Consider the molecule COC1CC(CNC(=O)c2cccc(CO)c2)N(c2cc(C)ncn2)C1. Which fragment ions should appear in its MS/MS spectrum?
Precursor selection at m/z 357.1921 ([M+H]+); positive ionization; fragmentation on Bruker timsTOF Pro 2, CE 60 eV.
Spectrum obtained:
77.040 4 C6H5+
89.039 100 C7H5+
93.045 10 C5H5N2+
109.064 5 C7H9O+
122.072 6 C6H8N3+
134.072 49 C7H8N3+
135.045 62 C8H7O2+
146.072 4 C8H8N3+
159.080 5 C11H11O+
160.088 8 C9H10N3+
174.104 19 C10H12N3+
Ion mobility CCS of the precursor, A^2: 188.4
